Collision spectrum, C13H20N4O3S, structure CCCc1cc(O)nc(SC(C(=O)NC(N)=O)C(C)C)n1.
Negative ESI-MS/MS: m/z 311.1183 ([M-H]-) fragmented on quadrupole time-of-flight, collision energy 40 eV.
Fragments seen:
| m/z | rel. int. | ion |
|---|---|---|
| 87.028 | 26 | C4H7S- |
| 109.077 | 36 | C6H9N2- |
| 110.061 | 292 | C6H8NO- |
| 115.022 | 86 | C5H7OS- |
| 135.057 | 76 | C7H7N2O- |
| 137.071 | 115 | C7H9N2O- |
| 137.074 | 63 |  |
| 152.083 | 999 |  |
| 169.044 | 139 | C7H9N2OS- |
| 182.050 | 33 |  |
| 223.090 | 28 | C11H15N2OS- |
| 251.088 | 26 | C12H15N2O2S- |
CCS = 175.2
